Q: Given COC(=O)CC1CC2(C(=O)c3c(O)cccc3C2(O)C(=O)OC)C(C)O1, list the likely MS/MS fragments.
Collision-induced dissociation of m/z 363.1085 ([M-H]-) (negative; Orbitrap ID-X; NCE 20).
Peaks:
mass/charge,INTENSITY,ion
301.070,29,C16H13O6-
303.086,284,C16H15O6-
331.080,999,C17H15O7-
